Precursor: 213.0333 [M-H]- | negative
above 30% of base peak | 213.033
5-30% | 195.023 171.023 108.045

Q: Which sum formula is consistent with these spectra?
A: C8H10N2O3S
Q: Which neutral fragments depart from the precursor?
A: H2O (water) to 195.023, C2H2O (ketene) to 171.023
Q: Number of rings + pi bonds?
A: 5
Q: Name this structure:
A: sulfacetamide
Q: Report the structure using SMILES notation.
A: O=C(C)NS(=O)(=O)c1ccc(N)cc1
Q: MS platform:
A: Orbitrap ID-X
Q: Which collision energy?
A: NCE 20
